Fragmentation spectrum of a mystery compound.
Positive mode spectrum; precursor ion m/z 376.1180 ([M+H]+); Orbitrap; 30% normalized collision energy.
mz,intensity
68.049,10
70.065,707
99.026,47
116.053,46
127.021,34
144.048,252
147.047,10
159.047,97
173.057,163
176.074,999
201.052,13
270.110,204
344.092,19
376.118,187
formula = C17H20F3NO3S
smiles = COC(=O)CSC1CCN(C(=O)CCc2ccc(C(F)(F)F)cc2)C1
